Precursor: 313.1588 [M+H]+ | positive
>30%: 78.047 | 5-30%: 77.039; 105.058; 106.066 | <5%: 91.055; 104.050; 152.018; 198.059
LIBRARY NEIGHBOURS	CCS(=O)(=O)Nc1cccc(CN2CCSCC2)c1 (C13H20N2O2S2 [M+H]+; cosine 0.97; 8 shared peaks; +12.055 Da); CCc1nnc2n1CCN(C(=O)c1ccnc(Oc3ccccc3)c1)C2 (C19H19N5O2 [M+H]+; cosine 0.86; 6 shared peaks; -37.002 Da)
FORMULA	C15H24N2O3S
FRAGMENTS	106.066 C7H8N+, 105.058 C7H7N+, 104.050 C7H6N+, 78.047 C6H6+, 77.039 C6H5+
SMILES	CCS(=O)(=O)Nc1cccc(CN2CC(C)OC(C)C2)c1
INSTRUMENT	Bruker timsTOF Pro 2
COLLISION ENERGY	60 eV
CCS	173.5
